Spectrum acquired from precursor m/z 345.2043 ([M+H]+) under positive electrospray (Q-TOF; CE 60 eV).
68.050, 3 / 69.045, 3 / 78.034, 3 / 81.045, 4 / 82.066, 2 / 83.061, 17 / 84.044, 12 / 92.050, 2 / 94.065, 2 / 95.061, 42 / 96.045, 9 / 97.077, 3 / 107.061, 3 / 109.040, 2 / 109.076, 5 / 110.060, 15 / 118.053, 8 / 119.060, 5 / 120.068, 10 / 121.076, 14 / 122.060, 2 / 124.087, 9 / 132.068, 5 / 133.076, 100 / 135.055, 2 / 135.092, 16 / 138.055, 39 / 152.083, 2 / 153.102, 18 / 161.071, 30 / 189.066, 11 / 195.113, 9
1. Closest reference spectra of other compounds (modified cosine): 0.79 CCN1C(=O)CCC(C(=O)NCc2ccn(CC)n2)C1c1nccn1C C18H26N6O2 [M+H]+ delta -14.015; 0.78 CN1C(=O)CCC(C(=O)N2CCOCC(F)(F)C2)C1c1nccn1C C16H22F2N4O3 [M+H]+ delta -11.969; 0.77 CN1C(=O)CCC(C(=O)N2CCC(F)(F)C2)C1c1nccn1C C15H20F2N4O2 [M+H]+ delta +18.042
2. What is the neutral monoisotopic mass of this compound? 344.1961
3. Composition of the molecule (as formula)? C17H24N6O2
4. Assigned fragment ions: 161.071 C9H9N2O+, 153.102 C8H13N2O+, 138.055 C7H8NO2+, 135.092 C8H11N2+, 133.076 C8H9N2+, 110.060 C6H8NO+, 95.061 C5H7N2+, 83.061 C4H7N2+
5. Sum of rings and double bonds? 9
6. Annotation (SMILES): CN(CCn1cccn1)C(=O)C1CCC(=O)N(C)C1c1nccn1C
